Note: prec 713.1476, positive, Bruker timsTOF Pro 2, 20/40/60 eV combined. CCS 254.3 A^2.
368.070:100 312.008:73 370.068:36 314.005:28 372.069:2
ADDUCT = [2M+Na]+
FORMULA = C15H20ClNO4S
